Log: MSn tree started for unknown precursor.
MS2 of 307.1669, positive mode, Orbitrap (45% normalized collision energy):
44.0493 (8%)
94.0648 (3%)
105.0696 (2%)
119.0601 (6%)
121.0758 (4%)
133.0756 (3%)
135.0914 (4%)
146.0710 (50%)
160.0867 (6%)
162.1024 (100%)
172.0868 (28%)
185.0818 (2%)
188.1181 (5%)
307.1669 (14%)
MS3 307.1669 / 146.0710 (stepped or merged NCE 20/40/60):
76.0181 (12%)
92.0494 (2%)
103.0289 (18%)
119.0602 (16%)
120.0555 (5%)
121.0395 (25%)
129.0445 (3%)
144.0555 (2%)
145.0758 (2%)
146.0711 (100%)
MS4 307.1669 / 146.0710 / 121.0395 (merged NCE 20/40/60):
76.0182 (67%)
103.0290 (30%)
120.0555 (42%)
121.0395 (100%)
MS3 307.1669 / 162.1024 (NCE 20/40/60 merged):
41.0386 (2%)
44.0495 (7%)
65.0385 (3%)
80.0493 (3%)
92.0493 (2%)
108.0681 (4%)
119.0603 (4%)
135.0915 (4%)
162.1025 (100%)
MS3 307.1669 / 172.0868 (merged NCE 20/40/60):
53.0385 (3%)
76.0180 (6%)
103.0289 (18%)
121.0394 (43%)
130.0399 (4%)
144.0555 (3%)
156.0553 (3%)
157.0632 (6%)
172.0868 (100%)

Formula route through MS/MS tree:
C17H19N6+, minus C9H11N3 gives C8H8N3+
C17H19N6+, minus C8H7N3 gives C9H12N3+
C17H19N6+, minus C7H9N3 gives C10H10N3+
Adduct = [M+H]+
Formula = C17H18N6
Smiles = N#Cc1ccc(N2CCN(c3ccc(C4CC4)nn3)CC2)nc1
